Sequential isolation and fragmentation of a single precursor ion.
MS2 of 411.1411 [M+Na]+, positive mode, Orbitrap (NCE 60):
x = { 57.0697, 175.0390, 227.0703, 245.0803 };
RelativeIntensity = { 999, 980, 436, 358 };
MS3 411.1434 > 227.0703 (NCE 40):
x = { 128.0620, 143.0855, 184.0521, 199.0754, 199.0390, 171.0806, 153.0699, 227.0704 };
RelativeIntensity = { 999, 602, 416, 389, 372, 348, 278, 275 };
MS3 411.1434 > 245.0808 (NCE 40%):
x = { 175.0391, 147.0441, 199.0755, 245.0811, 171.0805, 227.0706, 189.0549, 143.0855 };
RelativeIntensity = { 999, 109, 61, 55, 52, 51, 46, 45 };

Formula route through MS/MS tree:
C21H24NaO7+ -(C7H13NaO4)-> C14H11O3+
C21H24NaO7+ -(C7H11NaO3)-> C14H13O4+
formula: C21H24O7
class: Phenylpropanoids and polyketides > Coumarins and derivatives > Pyranocoumarins
name: Visnadine
smiles: CCC(C)C(=O)OC1C(OC(C)=O)c2c(ccc3ccc(=O)oc23)OC1(C)C
